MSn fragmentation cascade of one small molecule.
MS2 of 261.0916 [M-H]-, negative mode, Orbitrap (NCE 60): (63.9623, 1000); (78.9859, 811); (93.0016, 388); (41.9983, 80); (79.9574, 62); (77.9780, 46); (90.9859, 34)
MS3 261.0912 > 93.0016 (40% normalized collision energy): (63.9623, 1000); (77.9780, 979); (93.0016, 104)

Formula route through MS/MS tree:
C10H17N2O4S- -(C8H12N2O2)-> C2H5O2S-
Formula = C10H18N2O4S
Smiles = C(=O)(NC1CCCS(=O)(=O)C1)N1CCOCC1
